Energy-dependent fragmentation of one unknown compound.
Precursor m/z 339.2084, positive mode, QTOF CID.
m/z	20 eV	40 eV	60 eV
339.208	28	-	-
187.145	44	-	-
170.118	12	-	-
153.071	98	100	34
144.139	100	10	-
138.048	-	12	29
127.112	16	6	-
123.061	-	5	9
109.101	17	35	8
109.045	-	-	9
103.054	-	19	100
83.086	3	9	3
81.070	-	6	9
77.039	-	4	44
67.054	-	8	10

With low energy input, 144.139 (C8H18NO+) is the prominent product ion; with high energy input, 103.054 (C8H7+) is.
Precursor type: [M+H]+
Major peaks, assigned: 187.145 C9H19N2O2+, 170.118 C9H16NO2+, 153.071 C9H10FO+, 144.139 C8H18NO+, 138.048 C8H7FO+, 127.112 C8H15O+, 109.101 C8H13+, 103.054 C8H7+
Which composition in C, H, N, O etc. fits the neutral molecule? C18H27FN2O3
Structural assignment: c1cc(F)c(C(C)NC(=O)NCC2CCOC2C(C)C)c(OC)c1
